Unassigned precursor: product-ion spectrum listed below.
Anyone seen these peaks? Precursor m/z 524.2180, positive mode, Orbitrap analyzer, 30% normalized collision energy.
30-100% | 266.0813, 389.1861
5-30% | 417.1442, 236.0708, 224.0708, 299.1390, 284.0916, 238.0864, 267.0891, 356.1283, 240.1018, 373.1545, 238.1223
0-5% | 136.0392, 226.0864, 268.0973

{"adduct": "[M+H]+", "formula": "C31H29N3O5", "smiles": "COc1ccc(C2Nc3cccc(O)c3C(=O)N2Cc2ccccc2)cc1COc1ccc(NC(C)=O)cc1"}
